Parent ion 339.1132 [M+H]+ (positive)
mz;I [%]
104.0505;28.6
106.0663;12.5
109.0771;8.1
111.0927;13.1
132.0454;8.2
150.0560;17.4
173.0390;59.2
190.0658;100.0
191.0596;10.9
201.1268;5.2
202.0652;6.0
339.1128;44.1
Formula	C14H18N4O4S
Fragments	150.0560 C8H8NO2+, 132.0454 C8H6NO+, 111.0927 C6H11N2+, 106.0663 C7H8N+, 104.0505 C7H6N+
Smiles	CCn1cc(S(=O)(=O)NCCc2cccc(C(=O)O)n2)nc1C
Instrument	Bruker timsTOF Pro 2
Collision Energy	20/40/60 eV combined
